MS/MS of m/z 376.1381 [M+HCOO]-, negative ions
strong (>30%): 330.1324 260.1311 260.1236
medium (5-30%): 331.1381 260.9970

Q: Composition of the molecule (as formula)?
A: C16H20F3NO3
Q: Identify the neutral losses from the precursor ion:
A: CH2O2 (formic acid from the adduct) to 330.1324
Q: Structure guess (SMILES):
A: CCC(NC(=O)c1cccc2c1OCC2(C)C)C(O)C(F)(F)F
Q: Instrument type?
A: Bruker timsTOF Pro 2
Q: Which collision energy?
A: 20 eV
Q: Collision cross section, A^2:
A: 191.9
